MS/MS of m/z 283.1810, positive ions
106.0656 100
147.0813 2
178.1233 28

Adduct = [M+H]+
Formula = C18H22N2O
Rdbe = 9
Groups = amide, benzene ring, pyridine
Smiles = CCCc1ccc(C(=O)N(C)CCc2ccncc2)cc1
Instrument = Bruker timsTOF Pro 2
Collision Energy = 20 eV
Ccs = 176.7
